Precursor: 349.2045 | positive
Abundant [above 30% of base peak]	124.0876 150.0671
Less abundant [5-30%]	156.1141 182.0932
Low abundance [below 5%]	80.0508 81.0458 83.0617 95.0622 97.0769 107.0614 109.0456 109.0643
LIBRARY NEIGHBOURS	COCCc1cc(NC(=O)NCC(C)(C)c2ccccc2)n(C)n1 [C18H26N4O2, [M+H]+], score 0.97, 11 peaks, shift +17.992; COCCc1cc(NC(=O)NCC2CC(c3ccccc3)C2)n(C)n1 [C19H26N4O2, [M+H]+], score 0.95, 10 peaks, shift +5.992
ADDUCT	[M+H]+
FORMULA	C18H25FN4O2
FRAGMENTS	182.0932 C8H12N3O2+; 156.1141 C7H14N3O+; 83.0617 C4H7N2+
DIAGNOSTIC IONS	109.0456 = fluorobenzyl
NAME	1-[2-(2-fluorophenyl)-2-methylpropyl]-3-[3-(2-methoxyethyl)-1-methyl-1H-pyrazol-5-yl]urea
SMILES	COCCc1cc(NC(=O)NCC(C)(C)c2ccccc2F)n(C)n1
INSTRUMENT	Bruker timsTOF Pro 2
COLLISION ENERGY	40 eV
CCS	187.8
